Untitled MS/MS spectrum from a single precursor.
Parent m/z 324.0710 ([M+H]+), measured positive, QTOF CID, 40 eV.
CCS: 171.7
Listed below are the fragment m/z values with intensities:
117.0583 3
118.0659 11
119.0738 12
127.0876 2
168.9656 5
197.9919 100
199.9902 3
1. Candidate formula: C14H18BrN3O
2. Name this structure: 4-bromo-N-[(3-tert-butyl-1,2,4-oxadiazol-5-yl)methyl]-2-methylaniline
3. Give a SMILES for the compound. Cc1cc(Br)ccc1NCc1nc(C(C)(C)C)no1
